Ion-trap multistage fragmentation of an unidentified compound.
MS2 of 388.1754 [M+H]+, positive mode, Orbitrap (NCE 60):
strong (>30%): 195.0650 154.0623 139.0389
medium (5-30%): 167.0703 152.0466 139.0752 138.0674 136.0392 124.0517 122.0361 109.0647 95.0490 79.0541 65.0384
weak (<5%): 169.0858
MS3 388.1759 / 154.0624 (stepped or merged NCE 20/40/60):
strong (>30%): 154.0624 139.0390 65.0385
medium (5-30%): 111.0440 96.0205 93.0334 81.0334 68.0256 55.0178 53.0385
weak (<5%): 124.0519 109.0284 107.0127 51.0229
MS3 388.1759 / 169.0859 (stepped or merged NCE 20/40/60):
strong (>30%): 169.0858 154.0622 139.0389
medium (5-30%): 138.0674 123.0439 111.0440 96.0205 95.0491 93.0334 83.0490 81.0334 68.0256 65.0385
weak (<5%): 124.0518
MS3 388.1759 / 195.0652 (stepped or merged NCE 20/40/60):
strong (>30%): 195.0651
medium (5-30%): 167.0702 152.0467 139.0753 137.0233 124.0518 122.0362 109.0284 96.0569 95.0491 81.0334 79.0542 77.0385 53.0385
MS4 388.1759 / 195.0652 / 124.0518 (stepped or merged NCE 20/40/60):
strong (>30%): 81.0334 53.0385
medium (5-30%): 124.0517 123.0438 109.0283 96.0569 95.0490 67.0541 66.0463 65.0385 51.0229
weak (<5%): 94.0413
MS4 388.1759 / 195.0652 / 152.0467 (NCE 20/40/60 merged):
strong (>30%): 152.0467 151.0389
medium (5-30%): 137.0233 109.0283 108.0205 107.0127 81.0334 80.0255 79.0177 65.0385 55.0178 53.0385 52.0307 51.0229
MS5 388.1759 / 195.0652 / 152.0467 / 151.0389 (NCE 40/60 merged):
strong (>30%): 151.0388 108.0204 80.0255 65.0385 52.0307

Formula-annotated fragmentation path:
C21H26NO6+, minus C13H16NO3 gives C8H10O3+
C21H26NO6+, minus C12H13NO3 gives C9H13O3+
C21H26NO6+, minus C11H15NO2 gives C10H11O4+, minus C3H3O2 gives C7H8O2+
C21H26NO6+, minus C11H15NO2 gives C10H11O4+, minus C2H3O gives C8H8O3+, minus H gives C8H7O3+
Chemical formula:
C21H25NO6
Report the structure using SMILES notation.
COc1cc(C(=O)Nc2ccc(C(=O)OCC(C)C)cc2)cc(OC)c1OC
